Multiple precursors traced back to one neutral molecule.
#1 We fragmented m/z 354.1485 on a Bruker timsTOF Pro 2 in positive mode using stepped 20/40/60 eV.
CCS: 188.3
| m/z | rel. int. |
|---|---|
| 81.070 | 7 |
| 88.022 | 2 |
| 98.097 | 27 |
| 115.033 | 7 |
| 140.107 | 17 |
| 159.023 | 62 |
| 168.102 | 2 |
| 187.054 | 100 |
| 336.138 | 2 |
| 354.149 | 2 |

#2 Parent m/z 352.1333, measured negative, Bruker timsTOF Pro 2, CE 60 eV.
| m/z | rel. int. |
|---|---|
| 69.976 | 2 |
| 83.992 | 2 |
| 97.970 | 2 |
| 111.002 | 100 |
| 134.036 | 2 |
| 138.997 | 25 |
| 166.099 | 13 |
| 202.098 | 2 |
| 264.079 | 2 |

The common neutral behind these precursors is 353.1412 from 354.1485 as [M+H]+; 353.1406 from 352.1333 as [M-H]-.
Proposed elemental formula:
C16H23N3O4S
Fragment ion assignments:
from the [M-H]- precursor, 138.997 C5H3N2OS-; 111.002 C4H3N2S-
Predicted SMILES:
CCOC(=O)c1sc(NC(=O)C(NC(C)=O)C2CCCC2)nc1C
Compound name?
ethyl 2-(2-cyclopentyl-2-acetamidoacetamido)-4-methyl-1,3-thiazole-5-carboxylate
